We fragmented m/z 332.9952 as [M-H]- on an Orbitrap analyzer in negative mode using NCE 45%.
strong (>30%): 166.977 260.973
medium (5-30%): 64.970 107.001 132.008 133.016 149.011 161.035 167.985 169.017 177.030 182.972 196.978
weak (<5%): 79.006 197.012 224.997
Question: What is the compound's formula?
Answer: C11H11ClN2O6S
Question: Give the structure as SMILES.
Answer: c1c(S(=O)(=O)N(C)CCC(=O)O)c(Cl)cc2[nH]c(=O)oc12
Question: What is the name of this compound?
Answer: 3-(N-methyl-5-chloro-2-oxo-2,3-dihydro-1,3-benzoxazole-6-sulfonamido)propanoic acid
